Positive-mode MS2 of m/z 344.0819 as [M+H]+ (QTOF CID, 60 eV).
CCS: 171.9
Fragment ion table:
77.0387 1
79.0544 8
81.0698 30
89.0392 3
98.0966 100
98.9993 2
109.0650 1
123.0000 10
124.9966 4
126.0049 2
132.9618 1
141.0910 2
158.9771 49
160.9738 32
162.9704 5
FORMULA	C16H19Cl2NO3
SMILES	COC(=O)C1(NC(=O)Cc2ccc(Cl)c(Cl)c2)CCCCC1
NAME	methyl 1-[2-(3,4-dichlorophenyl)acetamido]cyclohexane-1-carboxylate
